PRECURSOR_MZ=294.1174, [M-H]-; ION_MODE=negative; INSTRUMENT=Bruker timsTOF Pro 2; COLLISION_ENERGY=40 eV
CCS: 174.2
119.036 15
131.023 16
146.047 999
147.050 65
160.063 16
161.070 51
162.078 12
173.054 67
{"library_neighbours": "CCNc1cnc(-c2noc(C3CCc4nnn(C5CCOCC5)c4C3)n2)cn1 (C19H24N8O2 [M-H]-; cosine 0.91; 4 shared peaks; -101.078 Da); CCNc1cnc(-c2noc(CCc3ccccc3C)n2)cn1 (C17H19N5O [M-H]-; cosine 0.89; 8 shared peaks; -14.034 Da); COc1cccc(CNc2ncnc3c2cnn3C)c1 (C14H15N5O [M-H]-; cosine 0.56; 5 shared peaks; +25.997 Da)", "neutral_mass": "295.1245", "candidate_formulas": "C13H15F2N5O (+0.7 ppm), C13H23F2NS2 (+2.3 ppm), C9H22N5O2PS (+5.1 ppm), C8H18FN7O2S (+6.8 ppm), C12H23Cl2N3O (+9.7 ppm); 22 CHNOPSFCl formulas within 10 ppm", "formula": "C13H15F2N5O", "fragments": "173.054 C7H7F2N2O-; 146.047 C6H4N5-", "rdbe": "8", "smiles": "CCNc1cnc(-c2noc(CC3CC(F)(F)C3)n2)cn1", "name": "5-{5-[(3,3-difluorocyclobutyl)methyl]-1,2,4-oxadiazol-3-yl}-N-ethylpyrazin-2-amine"}
